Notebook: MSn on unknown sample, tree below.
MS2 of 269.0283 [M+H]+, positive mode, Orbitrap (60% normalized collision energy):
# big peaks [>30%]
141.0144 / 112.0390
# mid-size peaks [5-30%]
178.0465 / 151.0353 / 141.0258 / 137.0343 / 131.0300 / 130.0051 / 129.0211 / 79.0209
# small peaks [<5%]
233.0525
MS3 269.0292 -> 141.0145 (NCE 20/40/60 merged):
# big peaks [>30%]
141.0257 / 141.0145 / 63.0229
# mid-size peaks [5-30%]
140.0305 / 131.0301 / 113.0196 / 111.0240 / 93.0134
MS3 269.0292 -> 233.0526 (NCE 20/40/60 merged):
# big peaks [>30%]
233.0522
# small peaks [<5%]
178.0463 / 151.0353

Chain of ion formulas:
C12H8ClF2N2O+ -(C5H5ClN2)-> C7H3F2O+
C12H8ClF2N2O+ -(ClH)-> C12H7F2N2O+
Formula	C12H7ClF2N2O
Smiles	O=C(Nc1ccc(Cl)nc1)c1ccc(F)c(F)c1
